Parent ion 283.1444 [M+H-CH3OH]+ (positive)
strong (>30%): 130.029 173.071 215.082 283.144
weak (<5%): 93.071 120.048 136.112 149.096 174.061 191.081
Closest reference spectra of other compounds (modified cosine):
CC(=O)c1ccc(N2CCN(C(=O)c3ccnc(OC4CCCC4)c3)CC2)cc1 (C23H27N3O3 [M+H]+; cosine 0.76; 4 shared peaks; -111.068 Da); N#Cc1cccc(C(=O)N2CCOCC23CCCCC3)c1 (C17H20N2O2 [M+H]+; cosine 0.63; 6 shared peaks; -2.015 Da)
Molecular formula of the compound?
C18H22N2O3
Formula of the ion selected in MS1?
C17H19N2O2+
Which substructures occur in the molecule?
amide, methoxy, nitrile, benzene ring, morpholine
Structure, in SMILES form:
C1(C2COCCN2C(=O)c2ccc(C#N)cc2)CCCC1OC
Chemical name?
4-[3-(2-methoxycyclopentyl)morpholine-4-carbonyl]benzonitrile
Instrument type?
Bruker timsTOF Pro 2
Energy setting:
20 eV
CCS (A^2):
176.0
